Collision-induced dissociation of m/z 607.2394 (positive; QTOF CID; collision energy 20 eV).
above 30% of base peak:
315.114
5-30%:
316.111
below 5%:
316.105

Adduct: [2M+Na]+
Formula: C15H20N2O2S
